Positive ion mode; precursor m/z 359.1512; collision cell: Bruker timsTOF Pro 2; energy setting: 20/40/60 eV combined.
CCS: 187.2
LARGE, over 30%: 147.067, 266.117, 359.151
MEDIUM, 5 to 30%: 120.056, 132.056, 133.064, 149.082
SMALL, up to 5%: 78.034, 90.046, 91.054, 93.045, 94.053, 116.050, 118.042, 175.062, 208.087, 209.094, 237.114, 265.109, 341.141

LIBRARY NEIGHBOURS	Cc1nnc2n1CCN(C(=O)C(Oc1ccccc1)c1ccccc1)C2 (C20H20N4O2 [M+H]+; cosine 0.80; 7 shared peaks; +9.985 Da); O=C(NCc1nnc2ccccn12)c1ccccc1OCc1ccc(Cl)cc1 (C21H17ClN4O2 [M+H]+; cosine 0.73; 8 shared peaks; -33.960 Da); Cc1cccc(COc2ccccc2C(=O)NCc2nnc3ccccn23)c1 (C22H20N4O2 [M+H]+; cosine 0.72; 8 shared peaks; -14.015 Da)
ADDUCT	[M+H]+
FORMULA	C21H18N4O2
PRECURSOR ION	C21H19N4O2+
RDBE	15
SMILES	O=C(NCc1nnc2ccccn12)C(Oc1ccccc1)c1ccccc1
